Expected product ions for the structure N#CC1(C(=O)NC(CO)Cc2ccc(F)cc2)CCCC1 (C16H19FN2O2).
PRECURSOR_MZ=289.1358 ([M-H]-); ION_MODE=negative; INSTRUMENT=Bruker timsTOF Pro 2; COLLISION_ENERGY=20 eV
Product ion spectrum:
194.063; 100 C10H9FNO2-
289.136; 71 C16H18FN2O2-
94.066; 16 C6H8N-
84.009; 7 C3H2NO2-
137.072; 2 C7H9N2O-
166.068; 2 C9H9FNO-
